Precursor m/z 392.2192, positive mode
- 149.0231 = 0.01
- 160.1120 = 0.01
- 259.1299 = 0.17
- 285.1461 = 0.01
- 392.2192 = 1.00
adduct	[M+H]+
candidate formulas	C21H25N7O (-0.3 ppm), C20H35ClFNOS (+1.9 ppm), C26H27F2N (+2.0 ppm), C20H29N3O5 (+3.1 ppm), C18H31F2N3O2S (+3.6 ppm); 29 CHNOPSFCl formulas within 5 ppm
formula	C21H25N7O
smiles	c1ccc(CN2CCN(c3nc(N4CCOCC4)c4nccnc4n3)CC2)cc1
instrument	Orbitrap ID-X
collision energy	20% (normalized)
